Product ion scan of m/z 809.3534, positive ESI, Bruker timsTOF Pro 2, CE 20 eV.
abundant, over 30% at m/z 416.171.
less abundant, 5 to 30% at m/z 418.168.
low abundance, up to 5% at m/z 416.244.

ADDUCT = [2M+Na]+
FORMULA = C20H28ClN3O3
